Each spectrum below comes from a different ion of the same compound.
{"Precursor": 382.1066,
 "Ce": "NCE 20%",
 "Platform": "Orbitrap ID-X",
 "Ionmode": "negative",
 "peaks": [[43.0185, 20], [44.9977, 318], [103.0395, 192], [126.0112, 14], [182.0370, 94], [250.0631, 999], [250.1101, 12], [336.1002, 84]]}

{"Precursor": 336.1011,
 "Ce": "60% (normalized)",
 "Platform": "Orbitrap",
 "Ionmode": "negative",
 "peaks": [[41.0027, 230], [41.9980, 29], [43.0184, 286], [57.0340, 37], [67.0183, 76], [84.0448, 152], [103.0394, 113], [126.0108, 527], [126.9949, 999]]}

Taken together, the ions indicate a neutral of 337.1084 from 382.1066 as [M+HCOO]-, 337.1084 from 336.1011 as [M-H]-.
Q: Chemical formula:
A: C17H20ClNO4
Q: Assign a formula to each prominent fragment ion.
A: from the [M+HCOO]- precursor, 336.1002 C17H19ClNO4-, 250.0631 C13H13ClNO2-, 182.0370 C9H9ClNO-
Q: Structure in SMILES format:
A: CC(C)(Oc1ccc(Cl)cc1)C(=O)NCCC(O)c1ccco1
